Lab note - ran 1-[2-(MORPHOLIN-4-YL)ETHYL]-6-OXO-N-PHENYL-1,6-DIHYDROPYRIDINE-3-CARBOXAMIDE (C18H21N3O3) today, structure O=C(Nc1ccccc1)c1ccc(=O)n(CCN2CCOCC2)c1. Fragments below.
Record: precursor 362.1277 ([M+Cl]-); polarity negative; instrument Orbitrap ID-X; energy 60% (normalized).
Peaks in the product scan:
short | 41.9980 [CNO-] / 96.0449 [C5H6NO-] / 120.0447 / 151.0867
medium | 94.0291 / 213.0659 [C12H9N2O2-]
tall | 44.9976
